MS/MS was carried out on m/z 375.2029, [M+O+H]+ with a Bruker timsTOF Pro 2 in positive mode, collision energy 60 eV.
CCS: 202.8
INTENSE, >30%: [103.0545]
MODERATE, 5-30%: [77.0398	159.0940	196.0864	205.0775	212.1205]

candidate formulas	C18H34Cl2F2 (+0.4 ppm), C19H26N4O3 (+0.6 ppm), C15H30F3N2O2P (+2.8 ppm), C15H30N6S2 (+9.4 ppm); 44 CHNOPSFCl formulas within 10 ppm
formula	C19H26N4O3
groups	amide, methoxy, tertiary amine, benzene ring, morpholine, pyrazole
smiles	COC(C)(C(=O)Nc1cnn(CCN2CCOCC2)c1)c1ccccc1
